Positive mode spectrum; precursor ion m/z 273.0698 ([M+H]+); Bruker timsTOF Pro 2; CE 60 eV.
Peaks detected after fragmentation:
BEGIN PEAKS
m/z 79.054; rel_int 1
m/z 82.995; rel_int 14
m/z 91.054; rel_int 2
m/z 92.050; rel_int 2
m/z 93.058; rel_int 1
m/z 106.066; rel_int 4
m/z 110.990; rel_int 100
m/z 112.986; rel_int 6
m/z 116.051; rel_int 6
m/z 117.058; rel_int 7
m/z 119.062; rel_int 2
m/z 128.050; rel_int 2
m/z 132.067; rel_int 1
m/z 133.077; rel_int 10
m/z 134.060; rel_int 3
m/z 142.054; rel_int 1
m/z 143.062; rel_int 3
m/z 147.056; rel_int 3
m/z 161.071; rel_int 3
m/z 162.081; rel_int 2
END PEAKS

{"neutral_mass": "272.0619", "precursor_ion": "C14H13N2O2S+", "fragments": "133.077 C8H9N2+, 110.990 C5H3OS+, 82.995 C4H3S+", "formula": "C14H12N2O2S", "rdbe": "10", "groups": "amide; lactam; benzene ring; thiophene", "smiles": "O=C1CCc2cc(NC(=O)c3cccs3)ccc2N1"}
